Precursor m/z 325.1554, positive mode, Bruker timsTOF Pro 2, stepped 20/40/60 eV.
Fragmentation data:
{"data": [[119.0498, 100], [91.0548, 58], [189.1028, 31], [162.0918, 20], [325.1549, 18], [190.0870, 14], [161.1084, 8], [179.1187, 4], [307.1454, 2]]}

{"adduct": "[M+H]+", "precursor_ion": "C19H21N2O3+", "fragments": "189.1028 C11H13N2O+; 119.0498 C8H7O+; 91.0548 C7H7+", "formula": "C19H20N2O3", "rdbe": "11", "smiles": "Cc1cccc(C(=O)NCCNC(=O)C2COc3ccccc32)c1"}
